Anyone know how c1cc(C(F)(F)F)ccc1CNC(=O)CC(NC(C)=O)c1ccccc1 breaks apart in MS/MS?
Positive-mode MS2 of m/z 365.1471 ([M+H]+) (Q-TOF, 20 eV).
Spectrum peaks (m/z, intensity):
#Product m/z	rel. int.
105.070	57
106.067	17
131.050	39
148.076	98
159.042	16
190.087	100
306.110	20
365.147	12
Collision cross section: 190.2
